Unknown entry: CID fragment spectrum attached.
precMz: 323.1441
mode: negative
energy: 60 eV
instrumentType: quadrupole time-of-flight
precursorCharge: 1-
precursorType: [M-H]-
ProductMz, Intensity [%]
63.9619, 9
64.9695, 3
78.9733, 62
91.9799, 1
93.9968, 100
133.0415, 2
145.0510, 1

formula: C16H24N2O3S
smiles: Cc1ccc(C(=O)N2CCCCC2CNS(C)(=O)=O)c(C)c1
name: N-{[1-(2,4-dimethylbenzoyl)piperidin-2-yl]methyl}methanesulfonamide
